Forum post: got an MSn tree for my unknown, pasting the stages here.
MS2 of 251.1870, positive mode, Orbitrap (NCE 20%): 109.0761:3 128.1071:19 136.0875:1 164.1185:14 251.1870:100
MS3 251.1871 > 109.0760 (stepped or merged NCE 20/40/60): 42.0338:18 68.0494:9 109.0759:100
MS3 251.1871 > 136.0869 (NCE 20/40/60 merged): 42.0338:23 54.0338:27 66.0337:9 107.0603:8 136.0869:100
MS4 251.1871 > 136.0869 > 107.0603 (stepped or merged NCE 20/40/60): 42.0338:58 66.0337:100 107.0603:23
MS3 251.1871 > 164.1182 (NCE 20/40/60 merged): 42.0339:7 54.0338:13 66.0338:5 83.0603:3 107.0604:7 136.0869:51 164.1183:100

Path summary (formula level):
C13H23N4O+ -(C7H14N2O)-> C6H9N2+
C13H23N4O+ -(C6H13NO)-> C7H10N3+ -(CH3N)-> C6H7N2+
C13H23N4O+ -(C4H9NO)-> C9H14N3+
ADDUCT: [M+H]+
FORMULA: C13H22N4O
SMILES: Cc1cc(NCCCN2CCOCC2)nc(C)n1
